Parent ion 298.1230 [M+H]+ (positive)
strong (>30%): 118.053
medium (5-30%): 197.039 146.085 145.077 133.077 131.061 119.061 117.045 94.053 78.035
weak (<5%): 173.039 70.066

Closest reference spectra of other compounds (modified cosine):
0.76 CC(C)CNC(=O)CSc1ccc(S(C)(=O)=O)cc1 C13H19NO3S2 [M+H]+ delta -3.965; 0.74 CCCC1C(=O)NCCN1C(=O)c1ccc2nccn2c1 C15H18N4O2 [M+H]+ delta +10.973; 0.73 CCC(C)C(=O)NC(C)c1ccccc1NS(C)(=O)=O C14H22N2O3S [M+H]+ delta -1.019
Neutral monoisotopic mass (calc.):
297.1147
Candidate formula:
C13H19N3O3S
Main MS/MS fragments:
197.039 C8H9N2O2S+, 119.061 C7H7N2+, 118.053 C7H6N2+
Any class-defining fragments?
70.066 = pyrrolinium (proline/pyrrolidine immonium)
Molecular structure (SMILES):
CCC(=O)N1CCC(Nc2ccc(S(C)(=O)=O)cn2)C1
MS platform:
Bruker timsTOF Pro 2
Collision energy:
60 eV
